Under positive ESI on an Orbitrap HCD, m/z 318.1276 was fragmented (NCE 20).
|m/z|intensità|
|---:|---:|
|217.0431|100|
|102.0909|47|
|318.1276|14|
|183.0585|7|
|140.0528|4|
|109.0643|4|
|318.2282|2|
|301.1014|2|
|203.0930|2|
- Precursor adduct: [M+H]+
- Candidate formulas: C11H22F2NO5P (-0.1 ppm), C9H19N9S2 (-0.5 ppm), C11H22F3N3S2 (-1.3 ppm), C16H19N3O2S (+1.7 ppm); 23 CHNOPSFCl formulas within 5 ppm
- Proposed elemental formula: C16H19N3O2S
- Functional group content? alcohol, urea, pyridine, pyrrolidine, thiophene
- Top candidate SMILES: Cc1ccc(-c2ncccc2NC(=O)N2CCCC2CO)s1
